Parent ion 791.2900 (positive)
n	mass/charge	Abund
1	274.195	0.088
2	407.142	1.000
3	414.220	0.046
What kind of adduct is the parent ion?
[2M+Na]+
Best-fit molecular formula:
C21H24N2O3S
What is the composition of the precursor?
C42H48N4NaO6S2+
Identify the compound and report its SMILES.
O=C1CCCc2cc(S(=O)(=O)N3CCC(Cc4ccccc4)C3)ccc2N1
Which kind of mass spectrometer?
Bruker timsTOF Pro 2
CE:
60 eV
Collision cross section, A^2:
287.4
